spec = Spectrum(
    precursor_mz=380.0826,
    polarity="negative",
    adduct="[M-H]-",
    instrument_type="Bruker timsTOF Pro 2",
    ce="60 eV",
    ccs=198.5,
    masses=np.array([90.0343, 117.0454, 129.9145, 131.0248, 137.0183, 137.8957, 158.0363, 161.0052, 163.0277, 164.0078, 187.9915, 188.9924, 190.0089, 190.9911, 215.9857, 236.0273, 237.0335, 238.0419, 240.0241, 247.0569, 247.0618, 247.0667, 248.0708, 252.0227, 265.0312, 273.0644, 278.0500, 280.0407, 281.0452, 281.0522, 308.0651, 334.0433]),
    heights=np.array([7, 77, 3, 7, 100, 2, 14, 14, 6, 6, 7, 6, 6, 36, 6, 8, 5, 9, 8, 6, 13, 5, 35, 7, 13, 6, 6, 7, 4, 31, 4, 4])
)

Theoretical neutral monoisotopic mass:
381.0896
Precursor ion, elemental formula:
C18H14N5O3S-
Annotated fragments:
190.9911 C8H3N2O2S-, 158.0363 C8H4N3O-, 117.0454 C7H5N2-
m/z 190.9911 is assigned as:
C8H3N2O2S-
What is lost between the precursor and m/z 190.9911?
C10H11N3O
Which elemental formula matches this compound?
C18H15N5O3S
Sum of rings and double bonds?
14
Functional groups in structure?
amide, carbamate, benzene ring, pyridine, thiazole
What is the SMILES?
CCOC(=O)Nc1nc2ccc(NC(=O)c3ccnc4[nH]ccc34)cc2s1
